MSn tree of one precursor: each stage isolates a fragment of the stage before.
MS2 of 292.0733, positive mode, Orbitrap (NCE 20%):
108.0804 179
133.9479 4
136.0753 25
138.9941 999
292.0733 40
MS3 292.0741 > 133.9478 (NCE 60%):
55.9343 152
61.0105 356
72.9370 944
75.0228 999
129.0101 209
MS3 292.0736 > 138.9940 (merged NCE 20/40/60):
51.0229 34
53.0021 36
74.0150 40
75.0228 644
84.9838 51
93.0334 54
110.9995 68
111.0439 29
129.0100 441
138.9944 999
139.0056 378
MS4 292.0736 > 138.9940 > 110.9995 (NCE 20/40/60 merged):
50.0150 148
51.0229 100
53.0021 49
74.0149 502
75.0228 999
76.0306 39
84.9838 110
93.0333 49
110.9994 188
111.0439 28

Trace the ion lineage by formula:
C15H15ClNO3+ -(C8H11NO2)-> C7H4ClO+ -(CO)-> C6H4Cl+
adduct: [M+H]+
formula: C15H14ClNO3
class: Carbonyl compounds
name: zomepirac
smiles: Cc1cc(CC(=O)O)n(C)c1C(=O)c1ccc(Cl)cc1
